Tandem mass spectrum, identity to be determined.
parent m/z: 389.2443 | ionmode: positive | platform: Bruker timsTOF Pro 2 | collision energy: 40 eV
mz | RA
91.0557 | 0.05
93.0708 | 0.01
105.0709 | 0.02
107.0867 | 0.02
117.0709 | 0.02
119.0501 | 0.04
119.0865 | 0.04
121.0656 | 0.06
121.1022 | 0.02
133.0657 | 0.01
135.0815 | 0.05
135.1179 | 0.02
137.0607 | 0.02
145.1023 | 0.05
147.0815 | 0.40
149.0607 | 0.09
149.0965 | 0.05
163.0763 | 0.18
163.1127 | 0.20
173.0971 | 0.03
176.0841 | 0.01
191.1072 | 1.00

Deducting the [M+H]+ adduct from the precursor gives 389.2443 - 1.0073 = 388.2370 Da.
10 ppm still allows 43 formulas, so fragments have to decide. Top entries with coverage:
C22H32N2O4 +2.1 ppm, 98%
C16H33N6O3P +4.8 ppm, 99%
C15H29FN8O3 +6.1 ppm, 99%
Explained-intensity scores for C22H32N2O4 and C16H33N6O3P are indistinguishable; the molecular formula is C22H32N2O4 (+2.1 ppm, RDBE 8).
Candidate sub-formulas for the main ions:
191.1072 C12H15O2+, loss of C10H18N2O2
163.1127 C11H15O+, loss of C11H18N2O3
163.0763 C10H11O2+, loss of C12H22N2O2
149.0607 C9H9O2+, loss of C13H24N2O2
147.0815 C10H11O+, loss of C12H22N2O3
145.1023 C11H13+, loss of C11H20N2O4
121.0656 C8H9O+, loss of C14H24N2O3
Cleaved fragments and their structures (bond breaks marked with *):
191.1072 *Cc1cc2c(cc1OCC)CC(C)O2
149.0607 *Oc1cc2c(cc1*)OC(C)C2
147.0815 *Cc1cc2c(cc1*)CC(C)O2
Verdict: CCOc1cc2c(cc1CN1CCC(C(=O)N3CCOCC3)CC1)OC(C)C2 (formula C22H32N2O4).
